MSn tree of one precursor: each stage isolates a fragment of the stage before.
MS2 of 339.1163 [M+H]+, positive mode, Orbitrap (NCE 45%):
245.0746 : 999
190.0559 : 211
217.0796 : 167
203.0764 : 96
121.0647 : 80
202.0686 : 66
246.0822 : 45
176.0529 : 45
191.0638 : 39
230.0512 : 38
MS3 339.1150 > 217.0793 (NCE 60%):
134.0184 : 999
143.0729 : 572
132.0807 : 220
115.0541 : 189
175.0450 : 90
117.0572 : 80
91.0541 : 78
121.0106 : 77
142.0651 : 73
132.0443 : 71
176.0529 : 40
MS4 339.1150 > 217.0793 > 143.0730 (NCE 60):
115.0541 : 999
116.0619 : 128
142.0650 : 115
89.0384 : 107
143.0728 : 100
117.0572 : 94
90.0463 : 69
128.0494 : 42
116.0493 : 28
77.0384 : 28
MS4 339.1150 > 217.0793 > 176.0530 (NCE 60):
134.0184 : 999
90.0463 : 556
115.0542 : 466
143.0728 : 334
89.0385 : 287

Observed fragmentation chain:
C19H19N2O2S+ -(C7H6O2)-> C12H13N2S+ -(C2H3N)-> C10H10NS+
1. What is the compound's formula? C19H18N2O2S
2. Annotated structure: Cc1nc(-c2ccc(NC(=O)C(C)Oc3ccccc3)cc2)cs1
